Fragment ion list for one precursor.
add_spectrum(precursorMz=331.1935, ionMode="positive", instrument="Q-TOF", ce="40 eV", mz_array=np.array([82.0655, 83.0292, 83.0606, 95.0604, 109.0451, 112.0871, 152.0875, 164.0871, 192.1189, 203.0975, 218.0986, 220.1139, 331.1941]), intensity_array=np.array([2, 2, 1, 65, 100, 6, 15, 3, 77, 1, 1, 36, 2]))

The [M+H]+ assignment implies a neutral mass of 331.1935 - 1.0073 = 330.1862 Da.
Searched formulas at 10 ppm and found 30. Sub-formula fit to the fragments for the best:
C15H24F2N4O2 -1.5 ppm, 88%
C18H23FN4O +1.9 ppm, 100%
C11H20F2N10 +6.6 ppm, 88%
C15H27FN4OS -8.3 ppm, 88%
Looks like C18H23FN4O is the answer: fragments fit, +1.9 ppm, RDBE 9.
How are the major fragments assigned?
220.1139 C13H15FNO+, loss of C5H9N3
192.1189 C12H15FN+, loss of C6H9N3O
152.0875 C9H11FN+, loss of C9H13N3O
112.0871 C5H10N3+, loss of C13H14FNO
109.0451 C7H6F+, loss of C11H18N4O; fluorobenzyl
95.0604 C5H7N2+, loss of C13H17FN2O
Cleaved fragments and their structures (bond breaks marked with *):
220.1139 *C(=O)C1CCCN(Cc2cccc(F)c2)C1
192.1189 *C1CCCN(Cc2cccc(F)c2)C1
112.0871 *NCc1nccn1C
109.0451 *Cc1cccc(F)c1
Everything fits Cn1ccnc1CNC(=O)C1CCCN(Cc2cccc(F)c2)C1, a C18H23FN4O molecule.
